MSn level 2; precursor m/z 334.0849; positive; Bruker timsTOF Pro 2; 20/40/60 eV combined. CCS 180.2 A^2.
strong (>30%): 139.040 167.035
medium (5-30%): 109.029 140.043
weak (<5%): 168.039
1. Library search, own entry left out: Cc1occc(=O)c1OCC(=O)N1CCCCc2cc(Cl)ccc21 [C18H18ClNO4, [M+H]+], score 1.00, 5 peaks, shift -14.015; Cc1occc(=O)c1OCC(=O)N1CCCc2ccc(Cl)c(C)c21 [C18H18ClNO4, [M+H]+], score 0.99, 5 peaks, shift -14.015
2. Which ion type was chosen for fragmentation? [M+H]+
3. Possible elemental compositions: C17H16ClNO4 (+2.5 ppm), C19H7N7 (+4.0 ppm), C8H12F5N7S (-5.7 ppm); 79 CHNOPSFCl formulas within 10 ppm
4. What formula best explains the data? C17H16ClNO4
5. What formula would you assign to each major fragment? 167.035 C8H7O4+, 139.040 C7H7O3+, 109.029 C6H5O2+
6. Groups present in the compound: amide; benzene ring; aryl chloride
7. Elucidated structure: Cc1occc(=O)c1OCC(=O)N1CC(c2cccc(Cl)c2)C1
